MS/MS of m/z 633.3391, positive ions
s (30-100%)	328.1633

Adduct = [2M+Na]+
Formula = C16H23N3O3
Fragments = 328.1633 C16H23N3NaO3+
Instrument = Bruker timsTOF Pro 2
Collision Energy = 40 eV
Ccs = 259.0
